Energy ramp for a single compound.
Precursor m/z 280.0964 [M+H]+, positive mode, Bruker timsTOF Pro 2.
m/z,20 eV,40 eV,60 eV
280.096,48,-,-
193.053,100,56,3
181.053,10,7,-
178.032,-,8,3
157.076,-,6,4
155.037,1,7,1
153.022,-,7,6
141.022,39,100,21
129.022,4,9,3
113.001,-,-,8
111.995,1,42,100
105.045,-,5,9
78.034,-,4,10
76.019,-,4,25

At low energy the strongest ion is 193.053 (C10H10ClN2+), but at high energy 111.995 (C5H3ClN+) outgrows it.
1. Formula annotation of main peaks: 193.053 C10H10ClN2+; 141.022 C6H6ClN2+; 111.995 C5H3ClN+; 76.019 C5H2N+
2. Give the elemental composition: C12H14ClN5O
3. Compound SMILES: c1ccc(Cl)c(N2CCC(O)(Cn3ccnn3)C2)n1
